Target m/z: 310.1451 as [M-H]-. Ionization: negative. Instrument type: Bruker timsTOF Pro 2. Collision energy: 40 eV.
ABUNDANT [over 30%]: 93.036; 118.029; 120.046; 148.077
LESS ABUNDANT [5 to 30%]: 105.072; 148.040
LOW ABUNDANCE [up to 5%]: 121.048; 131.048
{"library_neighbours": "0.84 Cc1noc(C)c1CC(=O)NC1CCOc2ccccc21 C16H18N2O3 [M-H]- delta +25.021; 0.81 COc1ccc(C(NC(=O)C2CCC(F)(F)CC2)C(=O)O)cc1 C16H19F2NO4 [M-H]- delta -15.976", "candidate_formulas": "C11H23ClFN5O2 (-0.2 ppm), C19H21NO3 (+0.7 ppm), C12H18FN7O2 (+5.7 ppm); 29 CHNOPSFCl formulas within 10 ppm", "formula": "C19H21NO3", "smiles": "Cc1ccccc1CC(=O)NC1c2ccccc2OCC1CO", "name": "rac-N-[(3R,4R)-3-(hydroxymethyl)-3,4-dihydro-2H-1-benzopyran-4-yl]-2-(2-methylphenyl)acetamide"}
